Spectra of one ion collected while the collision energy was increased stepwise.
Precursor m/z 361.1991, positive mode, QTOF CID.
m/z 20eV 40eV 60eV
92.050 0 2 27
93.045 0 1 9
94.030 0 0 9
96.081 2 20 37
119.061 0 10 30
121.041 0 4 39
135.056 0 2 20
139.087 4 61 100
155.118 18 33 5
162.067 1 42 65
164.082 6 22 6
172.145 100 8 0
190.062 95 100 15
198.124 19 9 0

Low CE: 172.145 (C8H18N3O+) most intense. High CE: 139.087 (C7H11N2O+) most intense.
Adduct: [M+H]+
Fragments: 198.124 C9H16N3O2+, 190.062 C9H8N3O2+, 172.145 C8H18N3O+, 164.082 C8H10N3O+, 162.067 C8H8N3O+, 155.118 C8H15N2O+, 139.087 C7H11N2O+, 135.056 C7H7N2O+
Formula: C17H24N6O3
Smiles: N(C(=O)NC1CCN(CC(=O)NC)CC1)c1cc(-c2ccco2)nn1C
